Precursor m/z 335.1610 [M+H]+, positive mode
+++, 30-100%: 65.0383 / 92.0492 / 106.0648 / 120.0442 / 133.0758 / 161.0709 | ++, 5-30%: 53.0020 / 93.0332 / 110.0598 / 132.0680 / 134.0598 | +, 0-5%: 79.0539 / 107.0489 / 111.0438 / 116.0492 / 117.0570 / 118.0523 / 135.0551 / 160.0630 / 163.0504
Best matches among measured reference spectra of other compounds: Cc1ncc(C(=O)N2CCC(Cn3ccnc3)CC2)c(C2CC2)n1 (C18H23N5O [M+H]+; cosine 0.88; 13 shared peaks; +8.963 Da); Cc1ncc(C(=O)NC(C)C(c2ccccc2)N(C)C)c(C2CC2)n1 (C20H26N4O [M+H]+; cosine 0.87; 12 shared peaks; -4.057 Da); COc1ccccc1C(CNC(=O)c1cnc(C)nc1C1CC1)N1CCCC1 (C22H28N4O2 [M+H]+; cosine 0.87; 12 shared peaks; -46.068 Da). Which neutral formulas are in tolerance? C18H18N6O (-1.5 ppm), C20H21F3O (-2.2 ppm), C12H23ClF4N4 (-3.0 ppm), C15H24F2N2O2S (+3.2 ppm), C14H26ClF3O3 (+4.4 ppm); 25 CHNOPSFCl formulas within 5 ppm. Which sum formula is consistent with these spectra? C18H18N6O. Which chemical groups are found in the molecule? amide, benzene ring, pyrimidine. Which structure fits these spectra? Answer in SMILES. Cc1ncc(C(=O)Nc2ccc(Cn3cncn3)cc2)c(C2CC2)n1. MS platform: Orbitrap ID-X. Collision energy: 60% (normalized).
